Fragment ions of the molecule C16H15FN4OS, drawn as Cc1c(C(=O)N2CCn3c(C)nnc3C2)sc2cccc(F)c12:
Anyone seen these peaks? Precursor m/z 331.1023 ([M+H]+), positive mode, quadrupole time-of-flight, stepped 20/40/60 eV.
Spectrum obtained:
137.0826 22
145.0113 92
165.0176 413
193.0125 999
331.1028 995
